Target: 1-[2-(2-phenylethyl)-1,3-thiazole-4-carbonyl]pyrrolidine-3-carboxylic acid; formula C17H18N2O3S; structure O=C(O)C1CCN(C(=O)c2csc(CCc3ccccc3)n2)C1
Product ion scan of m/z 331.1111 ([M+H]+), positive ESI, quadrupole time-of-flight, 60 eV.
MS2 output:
+++, >30% | 91.055	147.027	154.066	162.038	173.030	216.049
++, 5-30% | 96.999	103.055	105.071	115.055	124.994	128.062	130.066	144.081	148.035	188.054
Ion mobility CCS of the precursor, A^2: 174.9
